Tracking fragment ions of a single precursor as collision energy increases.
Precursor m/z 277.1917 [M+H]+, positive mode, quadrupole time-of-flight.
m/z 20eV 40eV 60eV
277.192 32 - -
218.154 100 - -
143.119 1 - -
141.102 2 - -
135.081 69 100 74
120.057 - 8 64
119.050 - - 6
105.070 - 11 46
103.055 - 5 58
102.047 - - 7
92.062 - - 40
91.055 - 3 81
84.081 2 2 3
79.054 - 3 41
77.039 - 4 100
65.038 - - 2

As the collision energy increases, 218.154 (C14H20NO+) gives way to 77.039 (C6H5+) as the dominant ion.
1. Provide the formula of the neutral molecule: C16H24N2O2
2. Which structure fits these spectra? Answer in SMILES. COc1cc(CN2CCCCC2CC(N)=O)ccc1C
3. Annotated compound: 2-{1-[(3-methoxy-4-methylphenyl)methyl]piperidin-2-yl}acetamide
